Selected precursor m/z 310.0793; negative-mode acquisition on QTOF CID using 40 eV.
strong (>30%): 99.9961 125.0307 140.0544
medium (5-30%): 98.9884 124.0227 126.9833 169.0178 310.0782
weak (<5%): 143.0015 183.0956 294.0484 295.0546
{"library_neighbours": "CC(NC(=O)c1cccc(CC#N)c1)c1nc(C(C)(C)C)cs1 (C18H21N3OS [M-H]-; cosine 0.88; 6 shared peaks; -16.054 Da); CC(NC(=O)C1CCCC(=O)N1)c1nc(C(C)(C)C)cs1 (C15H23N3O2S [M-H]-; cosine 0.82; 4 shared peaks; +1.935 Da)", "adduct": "[M-H]-", "neutral_mass": "311.0859", "candidate_formulas": "C9H15F2N5O3S (+0.7 ppm), C8H17ClF3N3O4 (+2.0 ppm), C14H18ClN3OS (+2.1 ppm), C10H14N7O3P (-9.6 ppm); 54 CHNOPSFCl formulas within 10 ppm", "formula": "C14H18ClN3OS", "fragments": "169.0178 C7H6ClN2O-, 140.0544 C7H10NS-, 126.9833 C5H2ClNO-, 125.0307 C6H7NS-, 124.0227 C6H6NS-, 99.9961 C4H3ClN-, 98.9884 C4H2ClN-", "rdbe": "7", "groups": "amide; thiazole; aryl chloride", "name": "N-[1-(4-tert-butyl-1,3-thiazol-2-yl)ethyl]-4-chloro-1H-pyrrole-2-carboxamide", "smiles": "CC(NC(=O)c1cc(Cl)c[nH]1)c1nc(C(C)(C)C)cs1"}
